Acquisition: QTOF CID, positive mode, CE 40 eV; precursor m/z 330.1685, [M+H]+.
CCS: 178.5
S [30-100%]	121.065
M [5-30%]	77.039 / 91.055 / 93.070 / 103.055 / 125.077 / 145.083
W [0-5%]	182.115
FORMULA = C17H22F3NO2
SMILES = CC(C(=O)NCC1CCCC(C(F)(F)F)C1)c1cccc(O)c1
